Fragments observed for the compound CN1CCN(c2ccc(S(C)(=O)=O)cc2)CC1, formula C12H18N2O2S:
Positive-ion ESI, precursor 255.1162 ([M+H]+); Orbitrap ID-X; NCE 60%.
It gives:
peakList <- data.frame(mz = c(119.0728, 58.0650, 118.0650, 70.0650, 151.0628, 198.0584, 42.0338, 182.0271, 132.0807, 105.0572, 56.0494, 91.0541),
  intensity = c(100, 88, 69, 22, 14, 13, 12, 10, 10, 7, 7, 7))
